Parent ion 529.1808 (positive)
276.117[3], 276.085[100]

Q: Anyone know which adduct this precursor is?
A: [2M+Na]+
Q: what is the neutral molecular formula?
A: C13H11N5O
Q: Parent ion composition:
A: C26H22N10NaO2+
Q: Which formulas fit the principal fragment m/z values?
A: 276.085 C13H11N5NaO+
Q: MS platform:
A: Bruker timsTOF Pro 2
Q: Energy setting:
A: 20 eV
Q: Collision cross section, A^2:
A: 258.9
